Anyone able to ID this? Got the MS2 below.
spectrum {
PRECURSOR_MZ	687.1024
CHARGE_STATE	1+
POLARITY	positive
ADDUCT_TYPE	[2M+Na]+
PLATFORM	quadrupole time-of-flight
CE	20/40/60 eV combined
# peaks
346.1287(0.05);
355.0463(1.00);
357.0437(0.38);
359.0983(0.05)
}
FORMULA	C16H13ClN2O4
SMILES	N1C(=O)C(CC(=O)Nc2ccc(O)c(Cl)c2)Oc2ccccc21
